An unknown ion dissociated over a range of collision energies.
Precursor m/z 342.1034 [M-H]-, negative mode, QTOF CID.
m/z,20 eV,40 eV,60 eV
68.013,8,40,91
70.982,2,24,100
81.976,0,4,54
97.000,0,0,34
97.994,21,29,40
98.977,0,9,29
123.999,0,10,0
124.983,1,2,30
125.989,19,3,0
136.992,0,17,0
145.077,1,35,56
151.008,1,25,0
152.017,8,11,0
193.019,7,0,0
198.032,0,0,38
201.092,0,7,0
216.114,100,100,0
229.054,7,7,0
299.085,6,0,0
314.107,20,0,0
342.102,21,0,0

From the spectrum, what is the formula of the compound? C16H17N5O2S
Can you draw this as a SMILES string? n1occc1-c1nnc(N(C)CC(=O)Nc2ccccc2CC)s1
Compound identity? N-(2-ethylphenyl)-2-{methyl[5-(1,2-oxazol-3-yl)-1,3,4-thiadiazol-2-yl]amino}acetamide
